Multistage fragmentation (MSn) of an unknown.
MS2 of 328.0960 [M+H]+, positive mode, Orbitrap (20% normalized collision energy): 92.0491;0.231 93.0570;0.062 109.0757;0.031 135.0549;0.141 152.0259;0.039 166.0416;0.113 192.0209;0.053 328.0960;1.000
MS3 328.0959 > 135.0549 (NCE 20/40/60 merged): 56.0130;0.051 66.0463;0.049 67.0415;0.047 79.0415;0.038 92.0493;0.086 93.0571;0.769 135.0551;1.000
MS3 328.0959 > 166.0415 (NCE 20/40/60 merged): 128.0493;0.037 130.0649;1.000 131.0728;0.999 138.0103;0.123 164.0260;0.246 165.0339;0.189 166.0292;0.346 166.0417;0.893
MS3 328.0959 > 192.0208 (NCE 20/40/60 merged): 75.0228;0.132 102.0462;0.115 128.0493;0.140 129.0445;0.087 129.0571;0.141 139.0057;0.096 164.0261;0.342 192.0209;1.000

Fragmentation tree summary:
C16H15ClN5O+ -(C9H8ClN3)-> C7H7N2O+
Question: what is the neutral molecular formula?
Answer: C16H14ClN5O
Question: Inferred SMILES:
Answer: Cc1c(C(=O)NCc2cccnc2)nnn1-c1cccc(Cl)c1
